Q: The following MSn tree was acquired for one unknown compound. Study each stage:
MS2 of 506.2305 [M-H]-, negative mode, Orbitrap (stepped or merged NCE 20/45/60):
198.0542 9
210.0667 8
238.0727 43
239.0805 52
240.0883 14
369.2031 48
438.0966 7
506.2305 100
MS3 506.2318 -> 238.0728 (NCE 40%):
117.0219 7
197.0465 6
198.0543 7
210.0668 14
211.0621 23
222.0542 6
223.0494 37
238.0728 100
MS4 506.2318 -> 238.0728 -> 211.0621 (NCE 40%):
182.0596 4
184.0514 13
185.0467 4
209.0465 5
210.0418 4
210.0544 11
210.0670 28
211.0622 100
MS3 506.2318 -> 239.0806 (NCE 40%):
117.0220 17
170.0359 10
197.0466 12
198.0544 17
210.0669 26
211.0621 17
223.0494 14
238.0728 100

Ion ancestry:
C26H29FN7O3- -(C14H21FN2O2)-> C12H8N5O- -(CHN)-> C11H7N4O-
C26H29FN7O3- -(C14H20FN2O2)-> C12H9N5O-
FORMULA: C26H30FN7O3
SMILES: CCN(CCO)CCCOc1ccc2c(Nc3cc(CC(=O)Nc4cccc(F)c4)[nH]n3)ncnc2c1
NAME: barasertib-HQPA
